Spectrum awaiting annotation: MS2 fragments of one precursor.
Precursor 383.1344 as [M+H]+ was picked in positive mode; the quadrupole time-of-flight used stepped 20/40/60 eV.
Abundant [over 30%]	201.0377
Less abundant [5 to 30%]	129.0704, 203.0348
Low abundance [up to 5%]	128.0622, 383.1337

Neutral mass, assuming [M+H]+: 383.1344 - 1.0073 = 382.1271 Da.
Mass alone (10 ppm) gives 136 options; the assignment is C20H19FN4OS, error +2.0 ppm, RDBE 13.
Given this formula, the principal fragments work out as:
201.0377 C12H9OS+, loss of C8H11FN4
128.0622 C5H7FN3+, loss of C15H13NOS
Give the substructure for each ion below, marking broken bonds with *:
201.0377 *C(=O)c1cc(C)c(-c2ccccc2)s1
Compound: Cc1cc(C(=O)N2CCN(c3ncc(F)cn3)CC2)sc1-c1ccccc1; Formula: C20H19FN4OS
Similar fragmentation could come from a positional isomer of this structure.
